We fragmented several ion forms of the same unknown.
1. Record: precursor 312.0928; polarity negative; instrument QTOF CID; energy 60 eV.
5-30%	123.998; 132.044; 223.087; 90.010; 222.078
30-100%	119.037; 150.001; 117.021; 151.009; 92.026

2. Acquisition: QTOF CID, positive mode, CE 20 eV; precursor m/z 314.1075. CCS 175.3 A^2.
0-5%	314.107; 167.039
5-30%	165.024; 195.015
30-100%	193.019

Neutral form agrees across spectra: 313.1001 from 312.0928 as [M-H]-; 313.1002 from 314.1075 as [M+H]+.
Determine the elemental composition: C15H15N5OS. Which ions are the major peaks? from the [M+H]+ precursor, 193.019 C7H5N4OS+, 165.024 C6H5N4S+. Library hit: N-(3-ethylphenyl)-2-(7H-purin-6-ylsulfanyl)acetamide. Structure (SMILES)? C(Sc1ncnc2nc[nH]c12)C(=O)Nc1cccc(CC)c1.
